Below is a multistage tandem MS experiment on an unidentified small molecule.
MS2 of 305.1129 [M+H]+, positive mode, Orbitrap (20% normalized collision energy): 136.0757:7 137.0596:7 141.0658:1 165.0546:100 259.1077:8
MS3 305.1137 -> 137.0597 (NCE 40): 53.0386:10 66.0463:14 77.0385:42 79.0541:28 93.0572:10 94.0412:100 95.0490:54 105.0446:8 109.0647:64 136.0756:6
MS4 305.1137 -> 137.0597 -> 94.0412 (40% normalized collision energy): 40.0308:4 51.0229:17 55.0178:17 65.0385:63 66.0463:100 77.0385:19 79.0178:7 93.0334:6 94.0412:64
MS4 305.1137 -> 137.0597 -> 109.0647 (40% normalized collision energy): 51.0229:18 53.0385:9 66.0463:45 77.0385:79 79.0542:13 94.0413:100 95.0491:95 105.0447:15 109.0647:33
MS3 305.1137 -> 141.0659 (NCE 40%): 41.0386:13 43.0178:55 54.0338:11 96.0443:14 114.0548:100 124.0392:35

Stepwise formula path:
C15H17N2O5+ -(C7H8N2O3)-> C8H9O2+ -(C2H3O)-> C6H6O+
C15H17N2O5+ -(C7H8N2O3)-> C8H9O2+ -(CO)-> C7H9O+
C15H17N2O5+ -(C9H8O3)-> C6H9N2O2+
1. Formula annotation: C15H16N2O5
2. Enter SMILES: COc1ccc(C(NC(=O)Cc2cc(C)on2)C(=O)O)cc1
